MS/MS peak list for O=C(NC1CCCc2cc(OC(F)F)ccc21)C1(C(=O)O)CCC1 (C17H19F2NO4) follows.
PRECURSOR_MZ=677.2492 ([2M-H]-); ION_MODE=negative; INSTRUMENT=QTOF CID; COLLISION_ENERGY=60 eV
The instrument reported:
MZ:
98.061, 143.051, 195.063, 223.094, 251.126, 294.131
I:
999, 52, 54, 112, 681, 738
ann:
C5H8NO-, -, C11H9F2O-, -, -, C16H18F2NO2-
